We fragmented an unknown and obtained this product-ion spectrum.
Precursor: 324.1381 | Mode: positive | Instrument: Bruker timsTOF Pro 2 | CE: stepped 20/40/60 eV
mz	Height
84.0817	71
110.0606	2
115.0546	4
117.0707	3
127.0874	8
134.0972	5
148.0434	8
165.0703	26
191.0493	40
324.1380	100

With [M+H]+ as the ion type, we get M = 324.1381 - 1.0073 = 323.1308.
Mass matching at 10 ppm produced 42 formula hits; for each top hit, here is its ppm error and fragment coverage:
C13H15F2N7O +0.6 ppm, 100%
C15H21N3O3S +1.4 ppm, 100%
C10H16F3N7O2 -2.9 ppm, 98%
Same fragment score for C15H21N3O3S and C13H15F2N7O; reported formula C15H21N3O3S (error +1.4 ppm, RDBE 7).
How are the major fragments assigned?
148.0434 C5H10NO2S+, loss of C10H12N2O
134.0972 C9H12N+, loss of C6H10N2O3S
127.0874 C6H11N2O+, loss of C9H11NO2S
115.0546 C9H7+, loss of C6H15N3O3S
84.0817 C5H10N+, loss of C10H12N2O3S; tetrahydropyridinium (piperidine type)
Which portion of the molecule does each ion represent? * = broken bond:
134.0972 *NCC(=C)c1ccccc1
127.0874 *NC(=O)N1CCCC(*)C1
115.0546 *CC(=C)c1ccccc1
84.0817 *C1CCCN(*)C1
Taken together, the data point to N-(2-phenylprop-2-en-1-yl)-3-sulfamoylpiperidine-1-carboxamide (C15H21N3O3S; C(NC(=O)N1CCCC(S(N)(=O)=O)C1)C(=C)c1ccccc1).
